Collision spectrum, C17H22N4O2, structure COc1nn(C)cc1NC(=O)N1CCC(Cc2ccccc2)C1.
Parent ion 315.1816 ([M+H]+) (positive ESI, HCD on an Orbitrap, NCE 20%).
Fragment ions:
30-100%:
162.1278 [C11H16N+] 315.1819 [C17H23N4O2+]
5-30%:
145.1012 [C11H13+] 188.1072 [C12H14NO+]
0-5%:
143.0856 [C11H11+] 165.1023
